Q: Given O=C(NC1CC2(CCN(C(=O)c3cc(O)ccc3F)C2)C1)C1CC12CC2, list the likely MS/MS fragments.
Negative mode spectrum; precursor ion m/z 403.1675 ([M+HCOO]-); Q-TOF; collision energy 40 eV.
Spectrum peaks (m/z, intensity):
# +++ over 30%
289.1001 [C15H14FN2O3-], 357.1631 [C20H22FN2O3-]
# ++ 5 to 30%
111.0258 [C6H4FO-], 136.0770 [C8H10NO-], 220.0787 [C12H11FNO2-]
# + up to 5%
93.0350 [C6H5O-], 200.0712 [C12H10NO2-], 246.0939 [C14H13FNO2-]
CCS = 196.2
